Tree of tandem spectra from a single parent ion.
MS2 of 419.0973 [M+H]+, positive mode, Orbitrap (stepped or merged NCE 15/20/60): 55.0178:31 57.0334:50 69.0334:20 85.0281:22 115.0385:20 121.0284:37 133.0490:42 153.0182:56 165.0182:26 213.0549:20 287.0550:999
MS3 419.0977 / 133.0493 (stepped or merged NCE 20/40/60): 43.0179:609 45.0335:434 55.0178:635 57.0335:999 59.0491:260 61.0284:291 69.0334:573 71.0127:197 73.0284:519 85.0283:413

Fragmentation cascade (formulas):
C20H19O10+, minus C15H10O6 gives C5H9O4+
Chemical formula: C20H18O10. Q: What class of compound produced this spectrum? Phenylpropanoids and polyketides > Flavonoids > Flavonoid glycosides. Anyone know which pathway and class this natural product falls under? Shikimates and Phenylpropanoids; Flavonoids. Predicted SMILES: O=c1c(OC2OC(CO)C(O)C2O)c(-c2ccc(O)cc2)oc2cc(O)cc(O)c12. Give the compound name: Juglanin.
